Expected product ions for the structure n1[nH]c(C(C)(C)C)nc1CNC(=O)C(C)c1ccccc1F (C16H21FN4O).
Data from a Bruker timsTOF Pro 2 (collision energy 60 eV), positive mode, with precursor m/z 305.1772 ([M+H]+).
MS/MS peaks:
> 30 %: 77.0386 [C6H5+]	103.0546 [C8H7+]	123.0609 [C8H8F+]
5–30 %: 84.0809	138.1030 [C7H12N3+]
≤ 5 %: 102.0463
